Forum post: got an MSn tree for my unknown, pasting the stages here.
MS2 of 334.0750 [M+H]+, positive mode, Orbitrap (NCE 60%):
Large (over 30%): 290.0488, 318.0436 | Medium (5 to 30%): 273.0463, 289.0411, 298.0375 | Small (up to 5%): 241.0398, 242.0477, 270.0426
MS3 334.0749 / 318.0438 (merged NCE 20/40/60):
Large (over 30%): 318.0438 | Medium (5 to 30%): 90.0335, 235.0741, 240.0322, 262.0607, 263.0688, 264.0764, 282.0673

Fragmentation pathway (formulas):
C16H14ClFN3O2+, minus CH4 gives C15H10ClFN3O2+
What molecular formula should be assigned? C16H13ClFN3O2
Annotation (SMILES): COc1cc2ncnc(Nc3ccc(Cl)cc3F)c2cc1OC
